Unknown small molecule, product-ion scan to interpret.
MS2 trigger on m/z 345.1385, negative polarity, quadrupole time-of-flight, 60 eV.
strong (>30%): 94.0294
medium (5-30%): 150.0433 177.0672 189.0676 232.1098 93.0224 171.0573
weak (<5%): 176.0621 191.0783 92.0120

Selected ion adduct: [M-H]-. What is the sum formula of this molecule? C17H22N4O2S. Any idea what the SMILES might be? Cc1nc(CN2CCC(CNC(=O)c3cccnc3O)CC2)cs1.
